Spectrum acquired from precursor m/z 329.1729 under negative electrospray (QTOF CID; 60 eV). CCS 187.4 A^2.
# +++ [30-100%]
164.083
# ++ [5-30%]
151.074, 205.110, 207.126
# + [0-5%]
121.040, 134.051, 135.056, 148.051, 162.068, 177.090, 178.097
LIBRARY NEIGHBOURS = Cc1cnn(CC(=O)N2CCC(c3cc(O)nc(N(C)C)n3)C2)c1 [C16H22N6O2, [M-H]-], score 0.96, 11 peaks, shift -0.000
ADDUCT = [M-H]-
FORMULA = C16H22N6O2
NAME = 1-{3-[2-(dimethylamino)-6-hydroxypyrimidin-4-yl]pyrrolidin-1-yl}-2-(1-methyl-1H-pyrazol-3-yl)ethan-1-one
SMILES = CN(C)c1nc(O)cc(C2CCN(C(=O)Cc3ccn(C)n3)C2)n1
